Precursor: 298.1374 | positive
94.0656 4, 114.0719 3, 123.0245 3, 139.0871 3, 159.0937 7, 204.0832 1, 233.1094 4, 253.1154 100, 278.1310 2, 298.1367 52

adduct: [M+H]+
neutral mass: 297.1289
candidate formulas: C14H17F2N3O2 (+4.2 ppm), C16H24ClNS (-5.6 ppm), C7H14F3N9O (+9.4 ppm), C13H25ClFNOS (-9.5 ppm); 26 CHNOPSFCl formulas within 10 ppm
formula: C14H17F2N3O2
name: N-{[(2S,4S)-1-(carbamoylmethyl)-4-fluoropyrrolidin-2-yl]methyl}-2-fluorobenzamide
smiles: NC(=O)CN1CC(F)CC1CNC(=O)c1ccccc1F
instrument: Bruker timsTOF Pro 2
collision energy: 20 eV
